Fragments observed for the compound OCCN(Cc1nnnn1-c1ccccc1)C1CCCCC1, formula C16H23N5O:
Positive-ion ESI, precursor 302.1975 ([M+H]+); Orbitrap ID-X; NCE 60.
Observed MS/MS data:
156.138,0.116 C9H18NO+
83.085,0.408 C6H11+
74.060,1.000 C3H8NO+
56.049,0.565 C3H6N+
55.054,0.518 C4H7+
45.034,0.052 C2H5O+
